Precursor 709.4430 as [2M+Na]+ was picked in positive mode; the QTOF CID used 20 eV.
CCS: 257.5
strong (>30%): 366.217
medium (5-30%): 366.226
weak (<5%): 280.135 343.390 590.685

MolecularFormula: C20H29N3O2
Annotated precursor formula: C40H58N6NaO4+
Structure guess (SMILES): CC(=O)N1CCC(CCNC(=O)NC2(C)Cc3ccccc3C2)CC1
Library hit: 1-[2-(1-acetylpiperidin-4-yl)ethyl]-3-(2-methyl-2,3-dihydro-1H-inden-2-yl)urea
